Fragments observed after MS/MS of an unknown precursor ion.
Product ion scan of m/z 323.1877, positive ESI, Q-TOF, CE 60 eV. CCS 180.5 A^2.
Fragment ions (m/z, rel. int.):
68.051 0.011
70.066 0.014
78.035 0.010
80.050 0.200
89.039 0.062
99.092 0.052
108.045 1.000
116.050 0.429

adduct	[M+H]+
formula	C19H22N4O
smiles	C(=O)(c1c[nH]cc1C)N1CCCN(Cc2ccc(C#N)cc2)CC1
